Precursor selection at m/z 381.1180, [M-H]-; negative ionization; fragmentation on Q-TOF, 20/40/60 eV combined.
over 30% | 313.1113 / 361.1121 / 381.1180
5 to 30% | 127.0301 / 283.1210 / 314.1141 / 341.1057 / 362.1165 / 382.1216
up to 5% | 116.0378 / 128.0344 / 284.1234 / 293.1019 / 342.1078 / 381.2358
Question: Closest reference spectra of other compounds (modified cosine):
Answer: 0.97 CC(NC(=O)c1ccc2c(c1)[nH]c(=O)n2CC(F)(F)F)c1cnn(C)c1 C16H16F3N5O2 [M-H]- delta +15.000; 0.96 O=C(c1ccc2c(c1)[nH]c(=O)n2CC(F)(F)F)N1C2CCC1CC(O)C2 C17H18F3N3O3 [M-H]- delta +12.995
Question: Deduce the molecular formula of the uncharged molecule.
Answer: C17H17F3N4O3
Question: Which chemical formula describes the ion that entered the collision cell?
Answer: C17H16F3N4O3-
Question: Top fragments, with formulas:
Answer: 361.1121 C17H15F2N4O3-, 341.1057 C17H14FN4O3-, 127.0301 C8H3N2-
Question: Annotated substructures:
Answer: amide, lactam, benzene ring, piperazine, imidazole, trifluoromethyl
Question: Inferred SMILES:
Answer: O=C(c1ccc2c(c1)[nH]c(=O)n2CC(F)(F)F)N1CCN2C(=O)CCC2C1
